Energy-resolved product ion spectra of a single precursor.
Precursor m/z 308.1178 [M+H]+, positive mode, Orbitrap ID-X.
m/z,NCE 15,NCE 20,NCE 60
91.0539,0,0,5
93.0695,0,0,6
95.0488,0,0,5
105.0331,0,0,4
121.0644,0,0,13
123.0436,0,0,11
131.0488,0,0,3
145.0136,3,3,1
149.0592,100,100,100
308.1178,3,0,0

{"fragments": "149.0592 C9H9O2+; 123.0436 C7H7O2+; 121.0644 C8H9O+", "formula": "C13H17N5O2S", "smiles": "Cn1nnnc1SCCNCc1ccc2c(c1)OCCO2"}
